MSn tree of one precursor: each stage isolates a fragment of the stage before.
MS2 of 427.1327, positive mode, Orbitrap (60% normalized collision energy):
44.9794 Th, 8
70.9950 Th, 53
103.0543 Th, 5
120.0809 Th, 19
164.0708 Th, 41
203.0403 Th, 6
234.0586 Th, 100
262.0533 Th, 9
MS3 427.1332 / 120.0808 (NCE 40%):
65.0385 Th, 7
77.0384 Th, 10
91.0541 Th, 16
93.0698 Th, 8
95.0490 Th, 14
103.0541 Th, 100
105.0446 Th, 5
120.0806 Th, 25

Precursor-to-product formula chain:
C22H23N2O5S+, minus C14H13NO5S gives C8H10N+
Question: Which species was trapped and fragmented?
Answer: [M+H]+
Question: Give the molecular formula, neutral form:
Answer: C22H22N2O5S
Question: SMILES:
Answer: COc1cccc(-c2nc(CC(=O)NC(Cc3ccccc3)C(=O)O)cs2)c1OC
